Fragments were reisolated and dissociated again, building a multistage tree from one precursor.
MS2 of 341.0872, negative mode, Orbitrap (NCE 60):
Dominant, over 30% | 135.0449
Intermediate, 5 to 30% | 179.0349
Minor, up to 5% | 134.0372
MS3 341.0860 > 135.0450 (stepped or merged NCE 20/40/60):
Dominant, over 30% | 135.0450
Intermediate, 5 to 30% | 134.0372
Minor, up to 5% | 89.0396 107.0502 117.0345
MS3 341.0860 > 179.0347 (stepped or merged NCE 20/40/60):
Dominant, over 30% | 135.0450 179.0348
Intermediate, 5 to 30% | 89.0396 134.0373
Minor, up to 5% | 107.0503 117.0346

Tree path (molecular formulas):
C15H17O9- -(C7H10O7)-> C8H7O2-
C15H17O9- -(C6H10O5)-> C9H7O4-
- How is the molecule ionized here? [M-H]-
- What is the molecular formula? C15H18O9
- Best-matching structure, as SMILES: O=C(O)C=Cc1ccc(O)c(OC2OC(CO)C(O)C(O)C2O)c1
- What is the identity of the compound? Caffeic acid 3-glucoside
